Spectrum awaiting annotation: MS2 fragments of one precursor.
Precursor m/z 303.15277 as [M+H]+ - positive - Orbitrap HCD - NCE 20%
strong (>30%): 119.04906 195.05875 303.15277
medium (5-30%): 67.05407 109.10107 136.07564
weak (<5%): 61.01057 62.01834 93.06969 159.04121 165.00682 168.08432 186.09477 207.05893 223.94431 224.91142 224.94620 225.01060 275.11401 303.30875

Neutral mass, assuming [M+H]+: 303.15277 - 1.0073 = 302.1455 Da.
16 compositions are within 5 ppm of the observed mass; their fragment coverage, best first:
C17H22N2OS +0.7 ppm, 94%
C9H18N8O4 +1.3 ppm, 93%
C14H23FN2O2S -3.1 ppm, 92%
C7H20F2N8OS +2.0 ppm, 83%
C17H22N2OS (+0.7 ppm, RDBE 8) gives the best fit to the product ions.
Key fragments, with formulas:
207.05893 C10H11N2OS+, loss of C7H12
195.05875 C9H11N2OS+, loss of C8H12
136.07564 C8H10NO+, loss of C9H13NS
119.04906 C8H7O+, loss of C9H16N2S
109.10107 C8H13+, loss of C9H10N2OS
67.05407 C5H7+, loss of C12H16N2OS
Portions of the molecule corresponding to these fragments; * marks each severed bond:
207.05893 *CNC(=S)NC(=O)c1ccccc1C
195.05875 *NC(=S)NC(=O)c1ccccc1C
136.07564 *NC(=O)c1ccccc1C
119.04906 *C(=O)c1ccccc1C
Name: N-({[2-(1-cyclohexen-1-yl)ethyl]amino}carbonothioyl)-2-methylbenzamide; Formula: C17H22N2OS; SMILES: Cc1ccccc1C(=O)NC(=S)NCCC1=CCCCC1
